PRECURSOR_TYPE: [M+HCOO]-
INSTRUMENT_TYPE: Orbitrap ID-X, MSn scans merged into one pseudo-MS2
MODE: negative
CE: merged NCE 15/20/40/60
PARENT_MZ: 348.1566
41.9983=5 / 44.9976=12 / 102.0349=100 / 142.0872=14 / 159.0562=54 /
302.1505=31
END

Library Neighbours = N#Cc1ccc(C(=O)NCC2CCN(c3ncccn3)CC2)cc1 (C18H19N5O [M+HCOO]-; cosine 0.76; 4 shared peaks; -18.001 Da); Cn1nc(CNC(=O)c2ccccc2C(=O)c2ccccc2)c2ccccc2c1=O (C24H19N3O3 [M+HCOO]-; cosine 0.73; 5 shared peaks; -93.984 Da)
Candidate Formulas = C16H21N3O3 (+0.3 ppm), C8H23ClFN7O2 (-0.6 ppm), C13H25ClF3NO (+2.4 ppm), C12H25F3NO2P (+3.0 ppm); 11 CHNOPSFCl formulas within 5 ppm
Formula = C16H21N3O3
Smiles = CCC(C)C(CO)NC(=O)c1nn(C)c(=O)c2ccccc12
